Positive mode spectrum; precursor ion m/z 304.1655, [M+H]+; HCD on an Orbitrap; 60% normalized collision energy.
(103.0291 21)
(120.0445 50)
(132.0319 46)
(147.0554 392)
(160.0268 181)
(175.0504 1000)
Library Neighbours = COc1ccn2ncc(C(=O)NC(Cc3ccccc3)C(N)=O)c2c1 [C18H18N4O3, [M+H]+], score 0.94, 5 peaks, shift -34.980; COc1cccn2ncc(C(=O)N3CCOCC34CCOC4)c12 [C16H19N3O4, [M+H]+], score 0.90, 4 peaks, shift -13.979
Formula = C16H21N3O3
Smiles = COc1ccc2c(C(=O)N3CCCC(C)(OC)C3)cnn2c1
